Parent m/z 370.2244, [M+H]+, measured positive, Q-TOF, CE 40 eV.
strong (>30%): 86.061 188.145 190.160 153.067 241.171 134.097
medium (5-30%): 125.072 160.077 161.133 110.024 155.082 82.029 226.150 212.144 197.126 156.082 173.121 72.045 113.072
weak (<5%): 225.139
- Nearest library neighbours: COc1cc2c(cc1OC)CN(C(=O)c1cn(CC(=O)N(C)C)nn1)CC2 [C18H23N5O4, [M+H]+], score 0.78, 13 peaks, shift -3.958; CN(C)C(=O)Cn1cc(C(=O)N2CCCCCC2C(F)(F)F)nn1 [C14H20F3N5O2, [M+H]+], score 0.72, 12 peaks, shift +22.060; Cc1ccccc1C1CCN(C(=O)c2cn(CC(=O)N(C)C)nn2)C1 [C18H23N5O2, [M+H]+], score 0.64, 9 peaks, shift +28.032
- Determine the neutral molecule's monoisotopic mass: 369.2165
- Formulas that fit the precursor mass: C20H27N5O2 (+1.8 ppm), C15H27F4N5O (+5.3 ppm), C17H37ClNO3P (-7.7 ppm), C15H25F2N9 (-8.1 ppm); 34 CHNOPSFCl formulas within 10 ppm
- What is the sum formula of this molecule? C20H27N5O2
- Functional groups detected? amide; benzene ring
- Output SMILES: CN(C)C(=O)Cn1cc(C(=O)N2CCc3ccc(C(C)(C)C)cc3C2)nn1
- Name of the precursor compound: 2-[4-(7-tert-butyl-1,2,3,4-tetrahydroisoquinoline-2-carbonyl)-1H-1,2,3-triazol-1-yl]-N,N-dimethylacetamide
